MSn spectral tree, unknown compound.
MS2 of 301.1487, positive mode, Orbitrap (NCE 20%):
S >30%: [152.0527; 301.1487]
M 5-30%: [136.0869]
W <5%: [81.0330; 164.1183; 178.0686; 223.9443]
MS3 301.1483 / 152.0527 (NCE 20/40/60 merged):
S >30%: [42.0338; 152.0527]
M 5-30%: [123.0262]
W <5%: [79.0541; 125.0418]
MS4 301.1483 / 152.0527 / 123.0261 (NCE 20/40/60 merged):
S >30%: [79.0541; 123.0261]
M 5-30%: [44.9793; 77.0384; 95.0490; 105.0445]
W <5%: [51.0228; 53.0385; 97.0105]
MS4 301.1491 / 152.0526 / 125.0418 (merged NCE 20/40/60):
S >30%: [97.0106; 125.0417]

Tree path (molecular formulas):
C16H21N4S+, minus C8H11N3 gives C8H10NS+, minus CH3N gives C7H7S+
C16H21N4S+, minus C8H11N3 gives C8H10NS+, minus CHN gives C7H9S+
Question: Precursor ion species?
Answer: [M+H]+
Question: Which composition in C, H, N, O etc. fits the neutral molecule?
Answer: C16H20N4S
Question: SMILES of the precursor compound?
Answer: Cc1ncnc(N2CC(N3CCc4sccc4C3)C2)c1C
